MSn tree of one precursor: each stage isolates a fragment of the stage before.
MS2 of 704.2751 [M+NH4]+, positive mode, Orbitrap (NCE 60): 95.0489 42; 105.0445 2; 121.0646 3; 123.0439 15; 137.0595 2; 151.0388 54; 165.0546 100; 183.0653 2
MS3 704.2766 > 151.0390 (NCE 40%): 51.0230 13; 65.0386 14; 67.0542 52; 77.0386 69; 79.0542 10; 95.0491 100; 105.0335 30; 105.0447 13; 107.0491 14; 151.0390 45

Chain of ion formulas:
C31H46NO17+ -(C23H39NO14)-> C8H7O3+
What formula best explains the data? C31H42O17
Classification: Saccharolipids
Library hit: Nuezhenide
What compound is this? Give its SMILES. CC=C1C(OC2OC(CO)C(O)C(O)C2O)OC=C(C(=O)OC)C1CC(=O)OCC1OC(OCCc2ccc(O)cc2)C(O)C(O)C1O
